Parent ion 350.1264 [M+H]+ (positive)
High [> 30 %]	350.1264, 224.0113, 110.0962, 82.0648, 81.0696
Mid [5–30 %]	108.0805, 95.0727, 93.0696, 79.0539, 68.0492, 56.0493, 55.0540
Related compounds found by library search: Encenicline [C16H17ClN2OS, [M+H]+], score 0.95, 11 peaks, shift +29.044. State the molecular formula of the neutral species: C17H20ClN3O3. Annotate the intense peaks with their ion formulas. 224.0113 C10H7ClNO3+; 110.0962 C7H12N+; 82.0648 C5H8N+; 81.0696 C6H9+; 68.0492 C4H6N+. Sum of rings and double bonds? 9. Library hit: Azasetron. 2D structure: CN1C(=O)COc2c(C(=O)NC3CN4CCC3CC4)cc(Cl)cc21. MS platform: Orbitrap ID-X. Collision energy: stepped or merged NCE 20/60.
